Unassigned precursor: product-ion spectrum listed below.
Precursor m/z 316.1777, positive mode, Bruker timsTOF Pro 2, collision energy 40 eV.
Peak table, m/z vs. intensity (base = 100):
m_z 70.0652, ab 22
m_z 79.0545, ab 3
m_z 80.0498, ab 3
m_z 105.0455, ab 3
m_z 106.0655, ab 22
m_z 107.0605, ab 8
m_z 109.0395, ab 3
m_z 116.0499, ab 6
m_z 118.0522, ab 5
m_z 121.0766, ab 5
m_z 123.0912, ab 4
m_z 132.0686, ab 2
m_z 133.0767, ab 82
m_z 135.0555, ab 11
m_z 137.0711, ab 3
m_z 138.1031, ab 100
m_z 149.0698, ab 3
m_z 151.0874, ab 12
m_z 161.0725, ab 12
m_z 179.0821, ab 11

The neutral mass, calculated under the [M+H]+ assumption, is 316.1777 - 1.0073 = 315.1704 Da.
Of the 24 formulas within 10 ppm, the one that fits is C16H21N5O2 (+2.9 ppm, RDBE 9).
Fragments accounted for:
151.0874 C8H11N2O+, loss of C8H11N3O
138.1031 C7H12N3+, loss of C9H10N2O2
133.0767 C8H9N2+, loss of C8H13N3O2
106.0655 C7H8N+, loss of C9H14N4O2
70.0652 C4H8N+, loss of C12H14N4O2; pyrrolinium (proline/pyrrolidine immonium)
Likely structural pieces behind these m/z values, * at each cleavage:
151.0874 *c1c[nH]nc1C1CCOCC1
138.1031 *N1CCC(n2cccn2)C1
70.0652 *C1CCN(*)C1
Answer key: 3-(oxan-4-yl)-4-[3-(1H-pyrazol-1-yl)pyrrolidine-1-carbonyl]-1H-pyrazole (C16H21N5O2); SMILES O=C(c1c[nH]nc1C1CCOCC1)N1CCC(n2cccn2)C1
